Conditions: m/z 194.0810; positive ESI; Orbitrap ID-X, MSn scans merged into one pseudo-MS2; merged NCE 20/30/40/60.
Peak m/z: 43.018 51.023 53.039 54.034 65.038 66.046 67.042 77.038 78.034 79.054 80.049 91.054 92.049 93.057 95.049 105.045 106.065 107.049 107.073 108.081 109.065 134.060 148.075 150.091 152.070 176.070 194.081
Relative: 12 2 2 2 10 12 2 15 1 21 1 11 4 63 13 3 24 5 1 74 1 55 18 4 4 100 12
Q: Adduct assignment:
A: [M+H]+
Q: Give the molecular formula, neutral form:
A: C10H11NO3
Q: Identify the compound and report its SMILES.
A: CC(=O)Nc1cccc(C(=O)O)c1C
Q: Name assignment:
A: 3-ACETAMIDO-2-METHYLBENZOIC ACID
